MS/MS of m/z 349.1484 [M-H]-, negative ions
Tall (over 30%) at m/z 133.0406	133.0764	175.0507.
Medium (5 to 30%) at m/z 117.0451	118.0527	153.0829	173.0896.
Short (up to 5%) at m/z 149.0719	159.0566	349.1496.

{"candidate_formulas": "C17H20F2N4O2 (+0.7 ppm), C12H20F6N4O (+4.4 ppm), C9H21F3N6O5 (+8.9 ppm); 60 CHNOPSFCl formulas within 10 ppm", "formula": "C17H20F2N4O2", "fragments": "175.0507 C9H7N2O2-, 173.0896 C8H11F2N2-, 153.0829 C8H10FN2-, 133.0764 C8H9N2-, 133.0406 C7H5N2O-", "groups": "amide; benzene ring; pyrazole", "smiles": "CC(=O)Nc1cccc(NC(=O)c2nn(CC(C)C)cc2C(F)F)c1", "instrument": "Bruker timsTOF Pro 2", "collision_energy": "40 eV", "ccs": "192.0"}
